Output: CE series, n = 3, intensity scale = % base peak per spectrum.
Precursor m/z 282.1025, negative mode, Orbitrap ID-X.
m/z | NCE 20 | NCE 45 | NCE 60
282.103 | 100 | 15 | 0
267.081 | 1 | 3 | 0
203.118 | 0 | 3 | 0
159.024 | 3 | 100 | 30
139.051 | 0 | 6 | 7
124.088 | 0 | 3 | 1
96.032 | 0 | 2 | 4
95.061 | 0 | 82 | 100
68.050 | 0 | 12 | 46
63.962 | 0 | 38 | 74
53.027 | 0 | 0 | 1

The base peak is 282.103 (C11H16N5O2S-) when the collision energy is low and 95.061 (C5H7N2-) when it is high.
1. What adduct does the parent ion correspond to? [M-H]-
2. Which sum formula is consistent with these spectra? C11H17N5O2S
3. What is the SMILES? CCc1nn(C)cc1NS(=O)(=O)c1c(C)cnn1C
